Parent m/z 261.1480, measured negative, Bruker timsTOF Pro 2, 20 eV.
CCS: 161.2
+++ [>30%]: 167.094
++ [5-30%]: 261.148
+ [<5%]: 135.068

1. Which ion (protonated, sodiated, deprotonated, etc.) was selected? [M-H]-
2. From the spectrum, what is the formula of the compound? C12H18N6O
3. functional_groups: methoxy; tertiary amine; pyrrolidine; pyrazole
4. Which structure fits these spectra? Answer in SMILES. COC1CN(Cc2n[nH]cc2C)CC1c1c[nH]nn1
